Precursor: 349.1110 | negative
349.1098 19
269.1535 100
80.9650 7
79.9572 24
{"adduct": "[M-H]-", "formula": "C18H22O5S", "rdbe": "8", "class": "Lipids and lipid-like molecules > Steroids and steroid derivatives > Sulfated steroids", "smiles": "CC12CCC3c4ccc(OS(=O)(=O)O)cc4CCC3C1CCC2=O", "name": "Estrone sulfate", "main_family": "Hominidae", "instrument": "Orbitrap ID-X", "collision_energy": "NCE 45%"}
